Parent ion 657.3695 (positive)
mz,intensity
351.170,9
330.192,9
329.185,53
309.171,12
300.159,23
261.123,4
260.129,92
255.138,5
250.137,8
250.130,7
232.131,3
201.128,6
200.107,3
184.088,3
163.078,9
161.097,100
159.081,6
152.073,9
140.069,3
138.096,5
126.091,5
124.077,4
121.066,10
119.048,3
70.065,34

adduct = [2M+H]+
neutral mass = 328.1787
formula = C19H24N2O3
fragments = 161.097 C11H13O+, 159.081 C11H11O+, 152.073 C8H10NO2+, 121.066 C8H9O+, 70.065 C4H8N+
smiles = COc1cccc(C2CCCN2C(=O)C2CC(=O)N(C3CC3)C2)c1
instrument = Bruker timsTOF Pro 2
collision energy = 60 eV
ccs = 251.7
